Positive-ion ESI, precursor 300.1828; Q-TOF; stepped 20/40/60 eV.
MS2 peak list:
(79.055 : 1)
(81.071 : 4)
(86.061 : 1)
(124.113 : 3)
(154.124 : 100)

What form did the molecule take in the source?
[M+H]+
Annotated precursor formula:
C16H22N5O+
For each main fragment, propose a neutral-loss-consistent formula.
154.124 C9H16NO+, 81.071 C6H9+
Best-fit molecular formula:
C16H21N5O
RDBE:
9
Can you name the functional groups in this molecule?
tertiary amine, benzene ring, morpholine
Candidate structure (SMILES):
c1ccc(-n2nnnc2CN2CCOC3(CCCC3)C2)cc1
